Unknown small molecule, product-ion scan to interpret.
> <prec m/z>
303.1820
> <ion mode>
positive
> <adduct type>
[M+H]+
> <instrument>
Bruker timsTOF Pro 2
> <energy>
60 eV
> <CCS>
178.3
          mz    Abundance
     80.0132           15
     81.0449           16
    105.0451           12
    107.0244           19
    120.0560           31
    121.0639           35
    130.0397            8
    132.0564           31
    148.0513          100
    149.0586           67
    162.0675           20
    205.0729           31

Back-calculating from [M+H]+, 303.1820 - 1.0073 yields a neutral mass of 302.1747 Da.
Only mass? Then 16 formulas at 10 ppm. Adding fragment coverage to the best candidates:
C9H22N10S -0.8 ppm, 32%
C16H22N4O2 +1.5 ppm, 93%
C11H23ClN8 +4.3 ppm, 50%
C9H19FN10O +6.6 ppm, 51%
C16H22N4O2 is favoured by the fragmentation data (+1.5 ppm; RDBE 8).
How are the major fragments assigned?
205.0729 C9H9N4O2+, loss of C7H14
148.0513 C7H6N3O+, loss of C9H17NO
132.0564 C7H6N3+, loss of C9H17NO2
121.0639 C8H9O+, loss of C8H14N4O
120.0560 C6H6N3+, loss of C10H17NO2
Everything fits CC(C)CC1CCN(C(=O)c2cc(=O)[nH]c3ncn(C)c23)C1, a C16H22N4O2 molecule.
